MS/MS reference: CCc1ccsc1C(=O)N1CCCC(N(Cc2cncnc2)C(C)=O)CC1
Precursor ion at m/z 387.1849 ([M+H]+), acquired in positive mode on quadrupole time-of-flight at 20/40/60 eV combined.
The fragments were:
77.039 40 = C6H5+
97.011 53 = C5H5S+
111.027 117 = C6H7S+
121.011 21 = C7H5S+
139.022 1000 = C7H7OS+
141.019 55
231.161 29 = C13H19N4+
236.111 30 = C13H18NOS+
275.151 64 = C14H19N4O2+
345.175 32 = C18H25N4OS+
387.186 200 = C20H27N4O2S+
